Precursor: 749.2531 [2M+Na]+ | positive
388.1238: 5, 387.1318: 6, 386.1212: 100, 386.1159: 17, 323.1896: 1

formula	C17H16F3N5O
rdbe	11
instrument	Bruker timsTOF Pro 2
collision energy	40 eV
ccs	269.0
